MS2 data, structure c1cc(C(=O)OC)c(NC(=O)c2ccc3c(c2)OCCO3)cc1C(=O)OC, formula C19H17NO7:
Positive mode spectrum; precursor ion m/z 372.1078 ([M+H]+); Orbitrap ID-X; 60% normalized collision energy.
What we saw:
MODERATE [5 to 30%]: 107.0122 [C6H3O2+] 153.0543 [C8H9O3+] | MAJOR [over 30%]: 163.0384 [C9H7O3+]
